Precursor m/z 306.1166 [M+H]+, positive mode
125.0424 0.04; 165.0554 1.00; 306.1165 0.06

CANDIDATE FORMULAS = C16H19NO3S (+2.5 ppm), C13H18ClF2N3O (-4.3 ppm), C10H19ClF3N3O2 (-8.1 ppm), C8H18ClF2N5O3 (+8.8 ppm), C7H18F2N5O4P (+9.4 ppm); 38 CHNOPSFCl formulas within 10 ppm
FORMULA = C16H19NO3S
FRAGMENTS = 165.0554 C9H9O3+, 125.0424 C7H9S+
SMILES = COc1cccc(C(=O)Nc2sc(C)c(C)c2C)c1OC
INSTRUMENT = Bruker timsTOF Pro 2
COLLISION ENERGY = 20 eV
CCS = 171.8
